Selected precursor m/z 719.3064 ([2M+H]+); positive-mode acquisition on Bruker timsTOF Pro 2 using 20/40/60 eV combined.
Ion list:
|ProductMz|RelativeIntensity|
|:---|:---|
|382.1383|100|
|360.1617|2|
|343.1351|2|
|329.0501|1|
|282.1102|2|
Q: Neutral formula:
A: C18H21N3O5
Q: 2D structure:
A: COC1CC(c2nc(C)no2)N(C(=O)CCc2cccc3c2OCO3)C1
Q: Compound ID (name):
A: 3-(1,3-dioxaindan-4-yl)-1-[(2R,4S)-4-methoxy-2-(3-methyl-1,2,4-oxadiazol-5-yl)pyrrolidin-1-yl]propan-1-one
